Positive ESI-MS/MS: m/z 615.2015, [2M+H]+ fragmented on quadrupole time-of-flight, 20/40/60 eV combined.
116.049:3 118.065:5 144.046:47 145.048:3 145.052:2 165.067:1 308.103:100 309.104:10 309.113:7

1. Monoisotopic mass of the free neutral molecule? 307.0957
2. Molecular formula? C17H13N3O3
3. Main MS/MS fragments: 308.103 C17H14N3O3+; 144.046 C9H6NO+; 118.065 C8H8N+
4. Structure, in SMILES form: Cn1c(=O)oc2cc(NC(=O)c3ccc4cc[nH]c4c3)ccc21
